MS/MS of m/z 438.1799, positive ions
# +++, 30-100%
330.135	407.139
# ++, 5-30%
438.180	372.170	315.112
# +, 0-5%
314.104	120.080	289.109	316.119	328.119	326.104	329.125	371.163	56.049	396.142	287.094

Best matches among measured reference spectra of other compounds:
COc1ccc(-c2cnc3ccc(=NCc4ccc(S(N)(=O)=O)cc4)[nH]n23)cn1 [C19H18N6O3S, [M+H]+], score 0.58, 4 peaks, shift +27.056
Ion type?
[M+H]+
From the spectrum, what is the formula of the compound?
C22H24ClN7O
Precursor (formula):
C22H25ClN7O+
Which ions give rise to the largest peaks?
407.139 C21H20ClN6O+; 330.135 C19H16N5O+; 314.104 C18H12N5O+; 289.109 C17H13N4O+; 120.080 C8H10N+
What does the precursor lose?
CH5N (methylamine) to 407.139
Double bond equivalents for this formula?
14
Which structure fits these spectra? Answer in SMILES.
N1(c2ccc(Nc3ncc(Cl)c(Nc4ccccc4C(=O)NC)n3)cc2)CCNCC1
MS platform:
Orbitrap ID-X
Collision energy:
NCE 20/30/60 merged
